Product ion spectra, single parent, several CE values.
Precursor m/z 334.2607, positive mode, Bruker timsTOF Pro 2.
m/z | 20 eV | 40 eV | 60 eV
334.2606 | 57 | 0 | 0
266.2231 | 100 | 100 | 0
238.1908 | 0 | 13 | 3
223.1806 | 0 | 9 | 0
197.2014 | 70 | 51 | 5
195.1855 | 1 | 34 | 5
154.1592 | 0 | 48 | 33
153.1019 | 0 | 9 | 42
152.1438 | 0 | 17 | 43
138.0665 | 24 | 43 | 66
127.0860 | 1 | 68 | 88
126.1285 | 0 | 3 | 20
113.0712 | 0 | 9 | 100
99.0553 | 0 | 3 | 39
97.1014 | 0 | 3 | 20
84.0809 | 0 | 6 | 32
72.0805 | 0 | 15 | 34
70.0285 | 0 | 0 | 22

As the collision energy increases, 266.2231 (C15H28N3O+) gives way to 113.0712 (C5H9N2O+) as the dominant ion.
What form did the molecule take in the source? [M+H]+. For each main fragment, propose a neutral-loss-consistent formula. 266.2231 C15H28N3O+, 238.1908 C13H24N3O+, 197.2014 C12H25N2+, 195.1855 C12H23N2+, 154.1592 C10H20N+, 153.1019 C8H13N2O+, 152.1438 C10H18N+, 138.0665 C6H8N3O+. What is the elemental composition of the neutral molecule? C18H31N5O. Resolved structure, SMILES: O=C(NCCn1ccnc1)N1CCCN(CC2CCCCC2)CC1.
